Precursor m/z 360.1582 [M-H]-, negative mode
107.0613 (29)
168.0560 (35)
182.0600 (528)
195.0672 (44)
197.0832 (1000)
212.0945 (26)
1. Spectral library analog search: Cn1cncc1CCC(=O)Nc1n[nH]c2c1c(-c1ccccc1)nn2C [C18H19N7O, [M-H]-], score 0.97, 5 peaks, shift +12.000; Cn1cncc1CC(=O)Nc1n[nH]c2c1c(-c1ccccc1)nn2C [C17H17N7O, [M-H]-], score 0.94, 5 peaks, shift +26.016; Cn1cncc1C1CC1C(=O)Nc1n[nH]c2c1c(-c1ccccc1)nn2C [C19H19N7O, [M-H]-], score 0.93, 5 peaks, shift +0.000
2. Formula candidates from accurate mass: C19H19N7O (+1.0 ppm), C21H28ClNS (+6.6 ppm), C14H25FN5O3P (-6.7 ppm), C13H24ClN7O3 (+7.1 ppm); 62 CHNOPSFCl formulas within 10 ppm
3. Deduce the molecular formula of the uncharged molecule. C19H19N7O
4. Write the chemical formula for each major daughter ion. 197.0832 C11H9N4-; 195.0672 C11H7N4-; 168.0560 C10H6N3-
5. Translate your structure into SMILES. Cc1nccc(CCC(=O)Nc2n[nH]c3c2c(-c2ccccc2)nn3C)n1
6. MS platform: Bruker timsTOF Pro 2
7. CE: 40 eV
8. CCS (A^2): 196.6
